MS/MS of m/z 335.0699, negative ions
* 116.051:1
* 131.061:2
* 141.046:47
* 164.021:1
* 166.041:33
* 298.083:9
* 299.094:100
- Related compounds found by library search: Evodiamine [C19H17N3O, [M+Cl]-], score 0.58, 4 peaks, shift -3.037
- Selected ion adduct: [M-H]-
- Formula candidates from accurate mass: C18H13ClN4O (-1.8 ppm), C15H22ClFOS2 (-3.8 ppm), C11H18ClN4O4P (+5.2 ppm), C11H12N8O3S (+5.6 ppm); 101 CHNOPSFCl formulas within 10 ppm
- Predicted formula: C18H13ClN4O
- Ion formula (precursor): C18H12ClN4O-
- SMILES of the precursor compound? Cc1cccc2c(=O)[nH]c(C(Cl)=Cc3cnn4ccccc34)nc12
- Instrument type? Bruker timsTOF Pro 2
- CE: 40 eV
- CCS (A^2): 174.9
